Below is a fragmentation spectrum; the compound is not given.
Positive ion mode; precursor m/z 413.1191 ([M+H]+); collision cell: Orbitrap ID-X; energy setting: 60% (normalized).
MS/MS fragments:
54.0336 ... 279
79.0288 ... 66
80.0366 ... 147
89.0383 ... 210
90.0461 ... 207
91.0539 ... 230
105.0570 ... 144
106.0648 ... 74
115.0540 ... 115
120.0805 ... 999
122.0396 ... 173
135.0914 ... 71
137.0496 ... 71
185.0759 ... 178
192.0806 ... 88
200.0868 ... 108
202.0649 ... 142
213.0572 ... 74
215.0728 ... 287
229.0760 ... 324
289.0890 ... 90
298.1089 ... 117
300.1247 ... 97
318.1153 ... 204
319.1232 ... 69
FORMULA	C19H17FN6O2S
SMILES	CNS(=O)(=O)c1ccc(CNc2ccc3nnc(-c4ccccc4F)n3n2)cc1
